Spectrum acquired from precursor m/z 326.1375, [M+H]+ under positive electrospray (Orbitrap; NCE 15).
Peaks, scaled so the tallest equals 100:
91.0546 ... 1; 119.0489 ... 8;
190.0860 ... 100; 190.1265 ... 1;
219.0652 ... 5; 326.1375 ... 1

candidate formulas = C9H21Cl2N9 (+1.6 ppm), C12H24FN3O2S2 (+2.5 ppm), C11H20F5NO4 (-3.2 ppm), C19H19NO4 (-3.6 ppm), C15H15N7O2 (+4.6 ppm); 25 CHNOPSFCl formulas within 5 ppm
formula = C19H19NO4
precursor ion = C19H20NO4+
fragments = 219.0652 C12H11O4+, 190.0860 C11H12NO2+, 119.0489 C8H7O+
smiles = Cc1ccccc1NC(=O)CCC(=O)OCC(=O)c1ccccc1
name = 2-oxo-2-phenylethyl 4-oxo-4-(2-toluidino)butanoate
